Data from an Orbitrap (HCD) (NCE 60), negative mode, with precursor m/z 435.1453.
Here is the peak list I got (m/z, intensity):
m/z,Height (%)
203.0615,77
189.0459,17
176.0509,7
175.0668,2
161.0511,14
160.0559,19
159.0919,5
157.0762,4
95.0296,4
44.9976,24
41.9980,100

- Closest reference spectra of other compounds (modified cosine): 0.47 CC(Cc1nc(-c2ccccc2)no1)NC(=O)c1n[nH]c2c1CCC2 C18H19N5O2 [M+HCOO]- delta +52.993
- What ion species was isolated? [M+HCOO]-
- Which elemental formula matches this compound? C22H19FN4O2
- Interpreted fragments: 161.0511 C9H6FN2-; 159.0919 C10H11N2-; 157.0762 C10H9N2-; 95.0296 C6H4F-; 41.9980 CNO-
- IHD? 15
- Propose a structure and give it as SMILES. O=C(Cn1cnc(-c2ccc(F)cc2)cc1=O)NCCc1c[nH]c2ccccc12
